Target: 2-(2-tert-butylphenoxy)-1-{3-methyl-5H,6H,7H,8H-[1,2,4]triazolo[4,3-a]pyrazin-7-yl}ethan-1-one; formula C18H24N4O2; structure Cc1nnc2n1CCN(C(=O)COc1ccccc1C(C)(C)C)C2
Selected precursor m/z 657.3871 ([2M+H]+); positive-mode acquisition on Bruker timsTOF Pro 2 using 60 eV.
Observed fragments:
m/z 137.0826 | intensity 66 | label C6H9N4+
m/z 139.0979 | intensity 12 | label C6H11N4+
m/z 163.1105 | intensity 3 | label C11H15O+
m/z 180.1012 | intensity 35
m/z 273.1350 | intensity 44 | label C14H17N4O2+
m/z 329.1980 | intensity 100 | label C18H25N4O2+
Collision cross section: 254.5
